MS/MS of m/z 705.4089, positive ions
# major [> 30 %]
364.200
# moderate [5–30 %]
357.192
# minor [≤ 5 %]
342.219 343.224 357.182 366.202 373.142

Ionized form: [2M+Na]+. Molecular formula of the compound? C20H27N3O2. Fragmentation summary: 364.200 C20H27N3NaO2+. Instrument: Bruker timsTOF Pro 2. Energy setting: 20/40/60 eV combined. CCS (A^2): 265.3.
